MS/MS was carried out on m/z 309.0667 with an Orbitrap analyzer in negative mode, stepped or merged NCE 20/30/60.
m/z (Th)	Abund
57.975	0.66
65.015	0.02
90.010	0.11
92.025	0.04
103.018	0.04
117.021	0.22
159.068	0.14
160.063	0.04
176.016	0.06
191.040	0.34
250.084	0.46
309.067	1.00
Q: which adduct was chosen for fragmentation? [M-H]-
Formulas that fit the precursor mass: C13H20Cl2O4 (+0.4 ppm), C20H10N2O2 (-0.8 ppm), C13H10N8S (-3.0 ppm), C15H13F3N2S (-3.8 ppm), C8H13F2N6O3P (-4.9 ppm); 34 CHNOPSFCl formulas within 5 ppm
What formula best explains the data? C13H10N8S
Structure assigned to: 4-amino-2-{[4-methyl-5-(4-pyridinyl)-4H-1,2,4-triazol-3-yl]sulfanyl}-5-pyrimidinecarbonitrile
Please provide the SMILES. Cn1c(Sc2ncc(C#N)c(N)n2)nnc1-c1ccncc1
